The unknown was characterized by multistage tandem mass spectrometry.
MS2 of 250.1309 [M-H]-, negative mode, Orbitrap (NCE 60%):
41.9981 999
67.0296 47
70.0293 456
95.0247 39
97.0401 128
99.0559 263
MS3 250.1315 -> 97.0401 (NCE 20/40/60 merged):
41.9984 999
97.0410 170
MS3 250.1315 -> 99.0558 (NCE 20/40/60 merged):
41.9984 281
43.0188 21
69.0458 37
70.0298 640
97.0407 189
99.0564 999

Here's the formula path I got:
C11H16N5O2- -(C7H11N3O)-> C4H5N2O-
C11H16N5O2- -(C7H9N3O)-> C4H7N2O-
Q: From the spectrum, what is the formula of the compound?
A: C11H17N5O2
Q: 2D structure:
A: CCc1nn(C)cc1NC(=O)N1CCNC(=O)C1
